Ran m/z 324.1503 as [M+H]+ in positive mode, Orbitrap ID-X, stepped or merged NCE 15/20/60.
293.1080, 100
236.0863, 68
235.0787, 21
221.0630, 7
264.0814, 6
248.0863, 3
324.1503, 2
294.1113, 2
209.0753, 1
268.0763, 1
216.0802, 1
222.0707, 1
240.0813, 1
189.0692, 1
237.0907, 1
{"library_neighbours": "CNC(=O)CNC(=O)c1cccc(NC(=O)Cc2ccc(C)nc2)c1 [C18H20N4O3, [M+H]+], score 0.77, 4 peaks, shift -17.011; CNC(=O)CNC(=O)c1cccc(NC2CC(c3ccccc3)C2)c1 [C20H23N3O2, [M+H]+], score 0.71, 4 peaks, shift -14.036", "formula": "C19H18FN3O", "neutral_losses": "CH5N (methylamine) to 293.1080", "rdbe": "12", "smiles": "CNCc1ccc(-c2[nH]c3cc(F)cc4c3c2CCNC4=O)cc1", "name": "Rucaparib"}
